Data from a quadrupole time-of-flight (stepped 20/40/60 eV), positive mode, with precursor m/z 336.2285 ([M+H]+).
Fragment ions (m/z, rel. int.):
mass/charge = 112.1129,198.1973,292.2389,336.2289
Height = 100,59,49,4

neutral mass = 335.2209
precursor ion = C18H30N3O3+
fragments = 292.2389 C17H30N3O+; 198.1973 C11H24N3+; 112.1129 C7H14N+
neutral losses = CO2 (carbon dioxide) to 292.2389
formula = C18H29N3O3
rdbe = 6
groups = carboxylic acid; amide; tertiary amine; piperidine; piperazine
smiles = CN1CCCCC1CN1CCN(C(=O)C2(C(=O)O)CC=CC2)CC1
